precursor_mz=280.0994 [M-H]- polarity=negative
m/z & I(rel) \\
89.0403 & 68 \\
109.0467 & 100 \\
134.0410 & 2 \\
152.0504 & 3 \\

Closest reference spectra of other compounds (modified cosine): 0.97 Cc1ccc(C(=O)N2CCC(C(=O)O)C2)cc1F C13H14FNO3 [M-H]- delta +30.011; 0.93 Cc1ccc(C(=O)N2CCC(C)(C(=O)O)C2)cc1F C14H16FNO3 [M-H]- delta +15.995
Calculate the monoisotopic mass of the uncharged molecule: 281.1063
Formula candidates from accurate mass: C14H16FNO4 (+1.2 ppm), C11H21Cl2N3O (+1.8 ppm), C15H17F2NS (+6.0 ppm), C12H16ClN5O (+8.3 ppm); 26 CHNOPSFCl formulas within 10 ppm
Empirical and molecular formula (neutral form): C14H16FNO4
Equivalents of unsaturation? 7
Can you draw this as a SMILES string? COC1(C(=O)O)CCN(C(=O)c2cccc(F)c2C)C1
Name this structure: 1-(3-fluoro-2-methylbenzoyl)-3-methoxypyrrolidine-3-carboxylic acid
Instrument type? Bruker timsTOF Pro 2
Energy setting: 40 eV
Collision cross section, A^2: 165.7
